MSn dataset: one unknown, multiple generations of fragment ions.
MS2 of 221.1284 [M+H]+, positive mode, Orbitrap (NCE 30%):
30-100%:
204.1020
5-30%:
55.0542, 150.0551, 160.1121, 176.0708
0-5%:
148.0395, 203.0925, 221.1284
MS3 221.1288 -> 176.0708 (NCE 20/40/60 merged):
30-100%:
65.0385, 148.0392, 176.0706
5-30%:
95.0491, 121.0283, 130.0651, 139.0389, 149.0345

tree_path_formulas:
C12H17N2O2+ -(C2H7N)-> C10H10NO2+
formula: C12H16N2O2
smiles: NC1CCN(c2ccc(C(=O)O)cc2)CC1
